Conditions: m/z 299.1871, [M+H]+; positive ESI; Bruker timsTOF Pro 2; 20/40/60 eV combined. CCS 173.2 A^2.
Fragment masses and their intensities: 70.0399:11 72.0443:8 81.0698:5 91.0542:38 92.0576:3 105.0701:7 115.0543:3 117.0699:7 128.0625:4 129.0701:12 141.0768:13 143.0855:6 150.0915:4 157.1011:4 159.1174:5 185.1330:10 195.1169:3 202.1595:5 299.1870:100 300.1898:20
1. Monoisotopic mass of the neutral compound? 298.1794
2. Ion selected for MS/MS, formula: C17H23N4O+
3. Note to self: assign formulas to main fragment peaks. 141.0768 C5H9N4O+; 129.0701 C10H9+; 91.0542 C7H7+; 72.0443 C3H6NO+; 70.0399 C2H4N3+
4. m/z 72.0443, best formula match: C3H6NO+
5. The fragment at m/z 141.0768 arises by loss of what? C12H14
6. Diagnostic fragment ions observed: 91.0542 = benzyl/tropylium
7. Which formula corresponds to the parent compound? C17H22N4O
8. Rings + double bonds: 9
9. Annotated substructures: amide, benzene ring
10. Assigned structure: CC(C(=O)NC1(Cc2ccccc2)CCCC1)n1cncn1
